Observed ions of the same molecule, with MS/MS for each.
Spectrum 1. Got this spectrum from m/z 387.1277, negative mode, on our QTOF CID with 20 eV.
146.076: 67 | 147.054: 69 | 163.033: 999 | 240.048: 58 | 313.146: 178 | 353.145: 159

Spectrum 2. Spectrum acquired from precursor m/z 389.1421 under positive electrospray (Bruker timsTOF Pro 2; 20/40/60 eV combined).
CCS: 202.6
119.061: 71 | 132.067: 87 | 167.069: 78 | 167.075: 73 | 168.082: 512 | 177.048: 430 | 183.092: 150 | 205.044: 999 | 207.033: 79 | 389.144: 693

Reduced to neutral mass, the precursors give 388.1350 from 387.1277 as [M-H]-; 388.1348 from 389.1421 as [M+H]+.
1. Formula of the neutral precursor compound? C22H20N4OS
2. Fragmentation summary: from the [M-H]- precursor, 240.048 C14H10NOS-, 163.033 C8H7N2S-
3. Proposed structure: n1(C)c(SCC(=O)NCc2ccc(-c3ccncc3)cc2)nc2ccccc21
